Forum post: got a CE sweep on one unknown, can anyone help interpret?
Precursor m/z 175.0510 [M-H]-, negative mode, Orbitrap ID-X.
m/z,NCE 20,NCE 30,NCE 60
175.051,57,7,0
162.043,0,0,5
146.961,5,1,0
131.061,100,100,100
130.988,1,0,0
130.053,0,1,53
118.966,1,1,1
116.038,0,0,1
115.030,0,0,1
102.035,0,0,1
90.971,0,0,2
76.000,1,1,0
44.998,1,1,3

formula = C9H8N2O2
smiles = Cc1nc2ccc(C(=O)O)cc2[nH]1
